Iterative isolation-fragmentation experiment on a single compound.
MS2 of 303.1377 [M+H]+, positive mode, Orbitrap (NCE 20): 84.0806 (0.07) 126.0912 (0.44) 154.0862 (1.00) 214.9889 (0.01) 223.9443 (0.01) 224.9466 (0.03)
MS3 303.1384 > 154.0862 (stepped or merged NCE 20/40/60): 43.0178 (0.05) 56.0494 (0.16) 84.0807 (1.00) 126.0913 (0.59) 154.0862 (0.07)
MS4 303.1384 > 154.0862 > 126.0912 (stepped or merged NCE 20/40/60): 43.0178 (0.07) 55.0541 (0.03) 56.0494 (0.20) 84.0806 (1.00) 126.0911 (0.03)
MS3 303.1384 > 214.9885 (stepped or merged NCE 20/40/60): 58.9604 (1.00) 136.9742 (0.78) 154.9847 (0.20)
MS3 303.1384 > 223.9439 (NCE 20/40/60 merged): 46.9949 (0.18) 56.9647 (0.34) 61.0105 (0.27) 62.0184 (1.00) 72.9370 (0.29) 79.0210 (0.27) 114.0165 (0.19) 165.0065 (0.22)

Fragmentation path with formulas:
C13H23N2O4S+ -(C5H11NO2S)-> C8H12NO2+ -(CO)-> C7H12NO+
- Formula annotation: C13H22N2O4S
- SMILES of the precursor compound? CC(=O)N1CCCCC1C(=O)NCC1(S(C)(=O)=O)CC1
